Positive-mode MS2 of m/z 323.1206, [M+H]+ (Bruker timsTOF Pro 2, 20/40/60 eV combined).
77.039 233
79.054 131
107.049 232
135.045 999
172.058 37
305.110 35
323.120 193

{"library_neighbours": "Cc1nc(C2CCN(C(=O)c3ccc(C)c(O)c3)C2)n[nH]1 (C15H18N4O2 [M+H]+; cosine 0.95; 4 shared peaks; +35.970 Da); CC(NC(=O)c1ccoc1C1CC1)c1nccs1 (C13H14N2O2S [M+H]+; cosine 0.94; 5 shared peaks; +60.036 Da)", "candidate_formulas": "C16H16F2N2O3 (+1.3 ppm), C14H18F4N2S (+2.0 ppm), C10H18F4N2O5 (-5.8 ppm), C10H21ClF2N2O5 (+8.1 ppm), C11H14F4N6O (-9.9 ppm); 61 CHNOPSFCl formulas within 10 ppm", "formula": "C16H16F2N2O3", "precursor_ion": "C16H17F2N2O3+", "fragments": "135.045 C8H7O2+; 107.049 C7H7O+; 77.039 C6H5+", "smiles": "c1(C(=O)NCc2cccc(OCC(F)F)n2)ccc(C)c(O)c1"}
